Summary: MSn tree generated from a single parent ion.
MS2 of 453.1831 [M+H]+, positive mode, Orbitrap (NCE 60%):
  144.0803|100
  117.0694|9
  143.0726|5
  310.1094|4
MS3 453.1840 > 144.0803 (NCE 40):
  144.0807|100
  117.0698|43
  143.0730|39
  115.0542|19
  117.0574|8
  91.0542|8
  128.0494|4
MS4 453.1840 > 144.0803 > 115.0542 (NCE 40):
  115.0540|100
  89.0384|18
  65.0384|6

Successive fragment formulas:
C26H22FN6O+ -(C16H12FN5O)-> C10H10N+ -(CH3N)-> C9H7+
{"formula": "C26H21FN6O", "smiles": "CCc1nn2c(nnc3c(=O)n(CCc4c[nH]c5ccccc45)ccc32)c1-c1ccc(F)cc1", "name": "2-ethyl-3-(4-fluorophenyl)-7-[2-(1H-indol-3-yl)ethyl]pyrazolo[5,1-c]pyrido[4,3-e][1,2,4]triazin-6(7H)-one"}
